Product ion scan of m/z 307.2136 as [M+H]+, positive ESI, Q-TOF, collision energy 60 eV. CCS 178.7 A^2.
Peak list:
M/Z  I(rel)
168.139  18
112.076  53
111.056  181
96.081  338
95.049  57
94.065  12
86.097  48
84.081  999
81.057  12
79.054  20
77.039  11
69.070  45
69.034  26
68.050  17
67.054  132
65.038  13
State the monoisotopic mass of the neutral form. 306.2056
Precursor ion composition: C16H27N4O2+
Fragment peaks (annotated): 111.056 C5H7N2O+; 96.081 C6H10N+; 95.049 C6H7O+; 84.081 C5H10N+; 67.054 C5H7+
Give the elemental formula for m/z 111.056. C5H7N2O+
Neutral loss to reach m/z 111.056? C11H20N2O
So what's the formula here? C16H26N4O2
Degrees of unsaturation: 6
Functional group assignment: amide; secondary amine
Deduced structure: CC(C)CNC(=O)C1(NCc2nnc(C3CC3)o2)CCCC1
